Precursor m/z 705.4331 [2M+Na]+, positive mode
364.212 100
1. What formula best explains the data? C19H27N5O
2. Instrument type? Bruker timsTOF Pro 2
3. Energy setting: stepped 20/40/60 eV
4. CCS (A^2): 263.3
